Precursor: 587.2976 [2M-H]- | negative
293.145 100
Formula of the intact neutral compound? C14H22N4OS
Instrument: Bruker timsTOF Pro 2
CE: 20 eV
CCS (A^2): 253.3
